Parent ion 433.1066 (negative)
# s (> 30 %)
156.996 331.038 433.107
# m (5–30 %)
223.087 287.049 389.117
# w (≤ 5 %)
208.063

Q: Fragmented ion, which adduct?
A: [M-H]-
Q: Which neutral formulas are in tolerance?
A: C20H22N2O7S (-2.1 ppm), C20H28ClFO3S2 (-3.1 ppm), C13H28ClN4O6PS (-3.9 ppm), C12H22Cl2F2N8O3 (-4.9 ppm); 140 CHNOPSFCl formulas within 5 ppm
Q: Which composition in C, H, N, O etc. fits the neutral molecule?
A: C20H22N2O7S
Q: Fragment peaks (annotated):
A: 389.117 C19H21N2O5S-; 331.038 C15H11N2O5S-; 287.049 C14H11N2O3S-; 156.996 C6H5O3S-
Q: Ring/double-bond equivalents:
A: 11
Q: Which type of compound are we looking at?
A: Benzene and substituted derivatives / Benzoic acids and derivatives
Q: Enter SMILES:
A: CC(C)(C)C(=O)Oc1ccc(S(=O)(=O)Nc2ccccc2C(=O)NCC(=O)O)cc1
Q: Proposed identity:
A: Sivelestat
Q: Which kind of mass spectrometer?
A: Orbitrap ID-X
Q: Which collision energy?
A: 20% (normalized)
